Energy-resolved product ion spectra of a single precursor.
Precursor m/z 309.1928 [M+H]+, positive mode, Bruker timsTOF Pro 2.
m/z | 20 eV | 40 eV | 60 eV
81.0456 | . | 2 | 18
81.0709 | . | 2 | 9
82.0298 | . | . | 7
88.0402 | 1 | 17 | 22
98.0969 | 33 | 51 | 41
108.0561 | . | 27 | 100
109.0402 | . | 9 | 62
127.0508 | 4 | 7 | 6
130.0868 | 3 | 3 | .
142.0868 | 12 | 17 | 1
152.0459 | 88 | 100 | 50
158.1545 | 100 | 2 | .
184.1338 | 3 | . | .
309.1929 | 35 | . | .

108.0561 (C5H6N3+) becomes the base peak at high energy, while 158.1545 (C9H20NO+) holds that role at low energy.
List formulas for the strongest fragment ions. 158.1545 C9H20NO+; 152.0459 C6H6N3O2+; 142.0868 C7H12NO2+; 109.0402 C5H5N2O+; 108.0561 C5H6N3+; 98.0969 C6H12N+; 81.0456 C4H5N2+
What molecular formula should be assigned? C15H24N4O3
Structure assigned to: N-(2-methoxypyrimidin-4-yl)-4-propoxyazepane-1-carboxamide
Structure, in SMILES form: CCCOC1CCCN(C(=O)Nc2ccnc(OC)n2)CC1
